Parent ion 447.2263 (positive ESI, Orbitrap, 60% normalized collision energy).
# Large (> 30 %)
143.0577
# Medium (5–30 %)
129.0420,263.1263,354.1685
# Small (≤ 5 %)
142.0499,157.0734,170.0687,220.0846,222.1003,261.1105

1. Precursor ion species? [M+Na]+
2. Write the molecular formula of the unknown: C26H28N6
3. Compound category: Pyridines and derivatives / 2-pyridylmethylamines
4. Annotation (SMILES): c1ccc(CN(CCN(Cc2ccccn2)Cc2ccccn2)Cc2ccccn2)nc1
5. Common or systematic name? TPEN
